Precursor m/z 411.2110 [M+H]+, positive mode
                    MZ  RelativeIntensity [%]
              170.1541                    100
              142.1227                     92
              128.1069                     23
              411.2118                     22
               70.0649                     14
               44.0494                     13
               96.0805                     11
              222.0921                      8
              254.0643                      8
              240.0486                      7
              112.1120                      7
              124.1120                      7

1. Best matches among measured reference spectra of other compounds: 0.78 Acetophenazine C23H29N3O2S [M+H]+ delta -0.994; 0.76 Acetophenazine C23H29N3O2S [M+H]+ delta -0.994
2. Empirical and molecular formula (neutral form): C24H30N2O2S
3. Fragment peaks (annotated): 170.1541 C10H20NO+; 142.1227 C8H16NO+; 128.1069 C7H14NO+
4. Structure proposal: O=C(C)c1ccc2c(c1)N(CCCN1CCC(CCO)CC1)c1ccccc1S2
5. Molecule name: Piperacetazine
6. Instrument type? Orbitrap ID-X
7. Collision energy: stepped or merged NCE 20/45/60
